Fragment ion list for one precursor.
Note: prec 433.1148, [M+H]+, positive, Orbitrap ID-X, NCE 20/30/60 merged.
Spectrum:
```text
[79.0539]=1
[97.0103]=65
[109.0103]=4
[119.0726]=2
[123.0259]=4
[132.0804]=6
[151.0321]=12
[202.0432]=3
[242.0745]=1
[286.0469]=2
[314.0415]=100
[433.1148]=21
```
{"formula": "C23H20N4OS2", "smiles": "O=C(CSc1nnc(Cc2cccs2)n1-c1ccccc1)N1CCc2ccccc21"}
